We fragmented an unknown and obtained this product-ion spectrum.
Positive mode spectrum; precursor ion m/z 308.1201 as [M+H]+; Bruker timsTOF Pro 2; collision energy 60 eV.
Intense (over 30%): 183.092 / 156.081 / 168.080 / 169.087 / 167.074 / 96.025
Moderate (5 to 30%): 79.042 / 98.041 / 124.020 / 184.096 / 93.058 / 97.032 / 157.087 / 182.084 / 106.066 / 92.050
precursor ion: C18H15FN3O+
formula: C18H14FN3O
groups: amide, benzene ring, pyridine, aryl fluoride
smiles: O=C(Nc1ccc(Cc2ccncc2)cc1)c1ccncc1F
